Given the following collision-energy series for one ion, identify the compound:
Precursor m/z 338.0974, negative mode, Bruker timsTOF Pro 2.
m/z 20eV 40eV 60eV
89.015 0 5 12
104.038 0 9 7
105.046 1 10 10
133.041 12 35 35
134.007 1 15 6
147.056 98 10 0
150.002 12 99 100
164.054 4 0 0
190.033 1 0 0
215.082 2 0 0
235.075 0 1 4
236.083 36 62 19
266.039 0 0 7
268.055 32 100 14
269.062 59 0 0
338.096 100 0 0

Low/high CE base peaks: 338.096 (C18H16N3O2S-) / 150.002 (C7H4NOS-).
Which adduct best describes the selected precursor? [M-H]-. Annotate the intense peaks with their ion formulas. 268.055 C14H10N3OS-, 236.083 C14H10N3O-, 150.002 C7H4NOS-, 147.056 C8H7N2O-, 134.007 C7H4NS-, 133.041 C7H5N2O-, 105.046 C6H5N2-, 89.015 C5HN2-. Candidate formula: C18H17N3O2S. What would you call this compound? 2-(3-cyano-4-methyl-2-oxo-1,2-dihydropyridin-1-yl)-N-[2-(prop-2-en-1-ylsulfanyl)phenyl]acetamide. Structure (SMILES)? C=CCSc1ccccc1NC(=O)Cn1ccc(C)c(C#N)c1=O.
